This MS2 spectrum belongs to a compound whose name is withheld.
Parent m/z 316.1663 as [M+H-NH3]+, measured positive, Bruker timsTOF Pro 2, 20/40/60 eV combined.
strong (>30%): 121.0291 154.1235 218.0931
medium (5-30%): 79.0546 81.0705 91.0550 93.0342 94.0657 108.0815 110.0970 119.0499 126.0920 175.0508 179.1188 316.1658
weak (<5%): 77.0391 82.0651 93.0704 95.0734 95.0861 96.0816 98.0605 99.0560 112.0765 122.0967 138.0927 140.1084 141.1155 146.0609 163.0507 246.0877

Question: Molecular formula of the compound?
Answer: C17H24N4O3
Question: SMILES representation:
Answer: Cc1cc(C(=O)N2CCC(N3CCCC3C(N)=O)CC2)cc(O)n1
Question: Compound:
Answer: 1-[1-(2-hydroxy-6-methylpyridine-4-carbonyl)piperidin-4-yl]pyrrolidine-2-carboxamide
